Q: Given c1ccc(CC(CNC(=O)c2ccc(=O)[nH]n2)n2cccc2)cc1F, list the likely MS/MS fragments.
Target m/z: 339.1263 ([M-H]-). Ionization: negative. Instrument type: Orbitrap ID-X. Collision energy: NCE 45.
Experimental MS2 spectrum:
mz,intensity,formula
95.024,999,
66.034,70,
150.030,60,
67.018,48,
41.003,28,C2HO-
